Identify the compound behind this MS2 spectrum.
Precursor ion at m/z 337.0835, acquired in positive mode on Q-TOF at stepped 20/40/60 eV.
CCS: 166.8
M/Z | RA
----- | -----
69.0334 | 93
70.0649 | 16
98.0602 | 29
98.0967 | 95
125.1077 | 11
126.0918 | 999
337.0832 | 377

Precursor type [M+H]+; M(neutral) = 337.0835 - 1.0073 = 336.0762 Da.
Taking C13H15F3N2O3S from the 105 candidates at 10 ppm (+2.0 ppm error, RDBE 6).
Assigned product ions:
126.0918 C7H12NO+, loss of C6H4F3NO2S
98.0967 C6H12N+, loss of C7H4F3NO3S
69.0334 C4H5O+, loss of C9H11F3N2O2S
Q: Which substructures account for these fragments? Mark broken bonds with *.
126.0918 *C(C)CN1CCCC1=O
69.0334 *CCCC(*)=O
The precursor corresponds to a C13H15F3N2O3S species with structure CC(CN1CCCC1=O)NS(=O)(=O)c1cc(F)c(F)cc1F.
